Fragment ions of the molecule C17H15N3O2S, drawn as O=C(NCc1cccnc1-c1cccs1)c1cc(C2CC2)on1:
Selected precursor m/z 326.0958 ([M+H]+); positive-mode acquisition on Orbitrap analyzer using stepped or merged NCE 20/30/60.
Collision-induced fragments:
130.065:21 141.057:4 147.026:8 162.037:3[C9H8NS+] 173.029:22[C10H7NS+] 174.037:100[C10H8NS+] 217.043:6[C11H9N2OS+] 326.096:75[C17H16N3O2S+]
